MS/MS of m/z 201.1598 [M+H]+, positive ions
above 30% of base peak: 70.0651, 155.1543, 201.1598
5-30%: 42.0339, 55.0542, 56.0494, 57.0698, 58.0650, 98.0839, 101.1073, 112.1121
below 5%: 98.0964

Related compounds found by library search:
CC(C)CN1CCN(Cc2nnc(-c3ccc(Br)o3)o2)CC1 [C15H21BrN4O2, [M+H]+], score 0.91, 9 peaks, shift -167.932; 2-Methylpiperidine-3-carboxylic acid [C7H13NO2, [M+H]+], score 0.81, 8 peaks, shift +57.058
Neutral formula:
C10H20N2O2
Which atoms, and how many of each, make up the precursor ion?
C10H21N2O2+
Neutral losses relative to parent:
CH2O2 (formic acid (or H2O + CO)) to 155.1543
Key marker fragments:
57.0698 = butyl cation
Double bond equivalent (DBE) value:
2
List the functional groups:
carboxylic acid; tertiary amine; piperazine
Deduced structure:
CC(C)C(C(=O)O)N1CCN(C)CC1
MS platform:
Orbitrap ID-X, MSn scans merged into one pseudo-MS2
Energy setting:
NCE 20/30/40/60 merged
